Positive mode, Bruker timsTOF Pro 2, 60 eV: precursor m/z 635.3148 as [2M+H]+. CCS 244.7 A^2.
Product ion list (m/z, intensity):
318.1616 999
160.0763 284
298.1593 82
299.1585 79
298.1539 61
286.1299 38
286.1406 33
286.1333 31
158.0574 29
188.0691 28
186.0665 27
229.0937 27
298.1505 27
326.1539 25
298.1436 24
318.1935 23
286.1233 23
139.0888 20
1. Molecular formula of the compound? C17H20FN3O2
2. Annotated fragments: 318.1616 C17H21FN3O2+; 298.1539 C17H20N3O2+
3. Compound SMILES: COc1cnc2ccccc2c1C(=O)N1CCNCC(C)(F)C1
